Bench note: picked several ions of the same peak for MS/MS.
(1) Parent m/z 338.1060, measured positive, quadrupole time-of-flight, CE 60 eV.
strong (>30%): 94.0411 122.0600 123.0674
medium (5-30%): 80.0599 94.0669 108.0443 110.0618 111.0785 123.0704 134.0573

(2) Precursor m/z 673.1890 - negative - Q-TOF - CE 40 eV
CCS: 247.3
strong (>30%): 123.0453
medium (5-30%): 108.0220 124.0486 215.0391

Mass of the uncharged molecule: 337.0987 from 338.1060 as [M+H]+; 337.0981 from 673.1890 as [2M-H]-.
{"formula": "C16H19NO5S", "fragments": "from the [2M-H]- precursor, 215.0391 C9H11O4S-, 123.0453 C7H7O2-, 108.0220 C6H4O2-", "smiles": "COc1ccc(OCCS(=O)(=O)N(C)c2ccc(O)cc2)cc1"}
